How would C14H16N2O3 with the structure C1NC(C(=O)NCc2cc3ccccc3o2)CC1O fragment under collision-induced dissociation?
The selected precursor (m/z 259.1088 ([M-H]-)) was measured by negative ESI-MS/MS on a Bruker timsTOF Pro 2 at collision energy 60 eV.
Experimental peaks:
{93.0353, 0.13} {96.0441, 0.06} {117.0349, 1.00} {119.0520, 0.20} {144.0455, 0.40} {146.0612, 0.06} {157.0525, 0.05} {182.0619, 0.08}
CCS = 164.4
